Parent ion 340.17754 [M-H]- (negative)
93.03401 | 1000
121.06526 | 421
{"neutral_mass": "341.1852", "formula": "C18H23N5O2", "fragments": "93.03401 C6H5O-", "instrument": "Orbitrap ID-X", "collision_energy": "NCE 60%"}
